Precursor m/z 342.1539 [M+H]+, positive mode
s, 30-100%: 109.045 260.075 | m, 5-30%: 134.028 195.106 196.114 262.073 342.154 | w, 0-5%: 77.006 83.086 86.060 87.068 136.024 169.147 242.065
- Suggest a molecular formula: C17H24FNO3S
- Which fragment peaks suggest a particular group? 109.045 = fluorobenzyl
- In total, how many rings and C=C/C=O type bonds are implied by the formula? 6
- 2D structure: CC(C(=O)N(C)C1CCCCC1)S(=O)(=O)Cc1cccc(F)c1
- Instrument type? Bruker timsTOF Pro 2
- Energy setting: 20 eV
- Collision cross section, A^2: 171.3
